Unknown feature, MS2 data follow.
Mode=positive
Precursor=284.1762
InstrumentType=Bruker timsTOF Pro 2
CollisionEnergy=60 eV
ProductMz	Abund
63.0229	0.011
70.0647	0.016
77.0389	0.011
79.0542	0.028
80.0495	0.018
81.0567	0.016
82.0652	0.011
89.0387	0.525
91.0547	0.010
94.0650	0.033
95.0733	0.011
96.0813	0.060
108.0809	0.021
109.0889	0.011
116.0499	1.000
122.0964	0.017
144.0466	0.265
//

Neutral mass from [M+H]+: 284.1762 - 1.0073 = 283.1689 Da.
Note: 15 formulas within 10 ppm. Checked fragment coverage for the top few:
C17H21N3O +1.6 ppm, 100%
C7H22FN9S -4.8 ppm, 68%
C10H18FN9 +7.1 ppm, 87%
C10H18FN9 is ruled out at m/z 144.0466, a fragment that C17H21N3O explains as C9H6NO+.
Fragment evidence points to C17H21N3O; deviation +1.6 ppm, 9 rings plus double bonds.
Assigned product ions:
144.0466 C9H6NO+, loss of C8H16N2
116.0499 C8H6N+, loss of C9H16N2O
96.0813 C6H10N+, loss of C11H12N2O
94.0650 C6H8N+, loss of C11H14N2O
89.0387 C7H5+, loss of C10H17N3O
Fragment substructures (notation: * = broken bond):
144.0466 *C(=O)c1cccc(CC#N)c1
116.0499 *c1cccc(CC#N)c1
96.0813 *C1CCN(C)CC1*
94.0650 *C1CCN(C)CC1*
Verdict: 2-(3-{6-methyl-octahydro-1H-pyrrolo[2,3-c]pyridine-1-carbonyl}phenyl)acetonitrile, formula C17H21N3O, SMILES CN1CCC2CCN(C(=O)c3cccc(CC#N)c3)C2C1.
